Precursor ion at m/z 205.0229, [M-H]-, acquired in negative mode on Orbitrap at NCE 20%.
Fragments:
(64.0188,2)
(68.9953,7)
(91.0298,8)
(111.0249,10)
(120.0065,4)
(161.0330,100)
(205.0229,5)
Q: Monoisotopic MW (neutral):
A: 206.0303
Q: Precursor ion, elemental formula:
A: C7H4F3N2O2-
Q: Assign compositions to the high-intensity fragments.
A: 161.0330 C6H4F3N2-, 91.0298 C5H3N2-, 68.9953 CF3-
Q: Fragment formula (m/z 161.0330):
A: C6H4F3N2-
Q: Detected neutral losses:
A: CO2 (carbon dioxide) to 161.0330
Q: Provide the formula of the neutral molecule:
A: C7H5F3N2O2
Q: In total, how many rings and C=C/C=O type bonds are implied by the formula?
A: 5
Q: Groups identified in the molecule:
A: carboxylic acid; pyrimidine; trifluoromethyl
Q: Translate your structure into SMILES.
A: Cc1cc(C(=O)O)nc(C(F)(F)F)n1
